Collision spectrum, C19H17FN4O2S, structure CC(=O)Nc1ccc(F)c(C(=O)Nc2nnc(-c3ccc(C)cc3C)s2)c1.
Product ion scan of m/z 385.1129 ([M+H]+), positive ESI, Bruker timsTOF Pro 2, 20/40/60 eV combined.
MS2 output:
{"ions": {"83.029": 11, "110.040": 25, "111.024": 9, "124.056": 2, "138.035": 8, "139.020": 4, "152.051": 9, "180.046": 100, "385.113": 62}}
Ion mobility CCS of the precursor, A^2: 196.0
